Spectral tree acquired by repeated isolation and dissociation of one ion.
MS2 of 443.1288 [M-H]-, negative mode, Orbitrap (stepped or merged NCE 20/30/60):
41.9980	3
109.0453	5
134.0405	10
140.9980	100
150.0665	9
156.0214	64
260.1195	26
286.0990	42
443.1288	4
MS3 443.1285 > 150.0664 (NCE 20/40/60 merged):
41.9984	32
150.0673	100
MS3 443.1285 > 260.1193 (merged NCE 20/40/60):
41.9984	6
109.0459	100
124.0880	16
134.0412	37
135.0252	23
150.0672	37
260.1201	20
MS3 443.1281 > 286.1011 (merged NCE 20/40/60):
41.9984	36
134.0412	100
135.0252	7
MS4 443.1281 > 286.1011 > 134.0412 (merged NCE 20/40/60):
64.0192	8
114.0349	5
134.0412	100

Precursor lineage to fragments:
C22H21ClFN4O3- -(C15H13ClFNO2)-> C7H8N3O-
Molecular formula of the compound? C22H22ClFN4O3
Propose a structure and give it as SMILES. COc1ccc(Cl)cc1NC(=O)N1CCCC(c2nnc(Cc3ccc(F)cc3)o2)C1
